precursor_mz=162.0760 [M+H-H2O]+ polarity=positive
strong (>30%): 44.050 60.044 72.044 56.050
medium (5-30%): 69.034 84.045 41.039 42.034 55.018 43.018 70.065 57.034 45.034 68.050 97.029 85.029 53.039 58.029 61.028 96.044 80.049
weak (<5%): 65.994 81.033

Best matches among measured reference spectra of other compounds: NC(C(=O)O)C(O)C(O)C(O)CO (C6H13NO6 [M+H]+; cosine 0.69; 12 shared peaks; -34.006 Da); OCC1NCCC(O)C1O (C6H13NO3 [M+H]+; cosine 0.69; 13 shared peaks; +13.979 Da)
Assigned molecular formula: C6H13NO5
Which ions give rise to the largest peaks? 72.044 C3H6NO+; 69.034 C4H5O+; 60.044 C2H6NO+; 56.050 C3H6N+; 44.050 C2H6N+
Unsaturation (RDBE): 1
NP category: Carbohydrates / Aminosugars and aminoglycosides / Aminosugars
Resolved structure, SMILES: NC(C=O)C(O)C(O)C(O)CO
Compound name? 2-Amino-2-deoxymannose
Instrument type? Orbitrap ID-X
Which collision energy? NCE 60
